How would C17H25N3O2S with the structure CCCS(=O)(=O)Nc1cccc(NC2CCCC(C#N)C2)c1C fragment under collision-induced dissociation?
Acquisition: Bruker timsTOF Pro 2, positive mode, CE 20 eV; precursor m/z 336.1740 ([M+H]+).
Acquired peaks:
229.101:100 336.175:28 121.076:9 122.084:8
